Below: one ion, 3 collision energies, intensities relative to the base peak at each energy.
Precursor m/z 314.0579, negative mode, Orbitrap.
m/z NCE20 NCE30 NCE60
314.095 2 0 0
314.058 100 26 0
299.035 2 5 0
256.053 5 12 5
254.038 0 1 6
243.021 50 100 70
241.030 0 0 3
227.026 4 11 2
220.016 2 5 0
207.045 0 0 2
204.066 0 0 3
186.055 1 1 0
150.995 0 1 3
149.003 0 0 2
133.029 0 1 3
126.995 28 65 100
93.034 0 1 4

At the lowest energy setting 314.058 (C17H13ClNO3-) is the base peak; at the highest, 126.995 (C6H4ClO-) is.
Ion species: [M-H]-
Annotated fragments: 256.053 C15H11ClNO-, 243.021 C14H8ClO2-, 227.026 C14H8ClO-, 126.995 C6H4ClO-
Composition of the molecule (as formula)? C17H14ClNO3
Proposed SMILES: CN1CC(O)=C(c2ccccc2Oc2ccc(Cl)cc2)C1=O
